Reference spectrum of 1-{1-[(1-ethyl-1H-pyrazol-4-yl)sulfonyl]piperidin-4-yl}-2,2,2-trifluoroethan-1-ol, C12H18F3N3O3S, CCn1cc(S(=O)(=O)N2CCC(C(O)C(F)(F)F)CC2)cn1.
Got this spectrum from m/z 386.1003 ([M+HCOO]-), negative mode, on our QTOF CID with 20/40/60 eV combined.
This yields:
strong (>30%): 270.0918 [C11H16N3O3S-]
medium (5-30%): 77.9663 [NO2S-] 174.0332 340.0948 [C12H17F3N3O3S-] 386.1021
weak (<5%): 174.0358
CCS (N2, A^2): 173.9
